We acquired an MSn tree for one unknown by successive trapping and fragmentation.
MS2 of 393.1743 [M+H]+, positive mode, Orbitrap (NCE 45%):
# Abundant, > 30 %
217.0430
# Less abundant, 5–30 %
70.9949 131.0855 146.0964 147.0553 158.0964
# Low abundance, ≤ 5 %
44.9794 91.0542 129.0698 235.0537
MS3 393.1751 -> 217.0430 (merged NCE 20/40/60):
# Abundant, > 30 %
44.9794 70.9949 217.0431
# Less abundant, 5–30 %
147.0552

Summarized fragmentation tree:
C22H25N4OS+ -(C11H16N2)-> C11H9N2OS+
formula: C22H24N4OS
smiles: NCC1CN(Cc2csc(-c3ccc(C(N)=O)cc3)n2)CC1c1ccccc1
